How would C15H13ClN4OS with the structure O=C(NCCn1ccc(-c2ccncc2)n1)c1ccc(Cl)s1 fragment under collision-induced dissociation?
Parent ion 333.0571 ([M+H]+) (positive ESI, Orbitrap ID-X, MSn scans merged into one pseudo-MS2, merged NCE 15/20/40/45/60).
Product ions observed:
over 30%: 146.0710 333.0569 | 5 to 30%: 91.0540 117.0571 118.0649 144.9508 187.9931 | up to 5%: 72.9838 172.0868
